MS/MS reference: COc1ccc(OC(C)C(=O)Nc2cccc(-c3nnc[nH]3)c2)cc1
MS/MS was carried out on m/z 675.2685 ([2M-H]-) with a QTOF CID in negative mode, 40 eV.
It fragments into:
{[108.0216 39]  [137.0603 31] [C8H9O2-]  [158.0599 30]  [216.0675 20]  [337.1315 999] [C18H17N4O3-]}
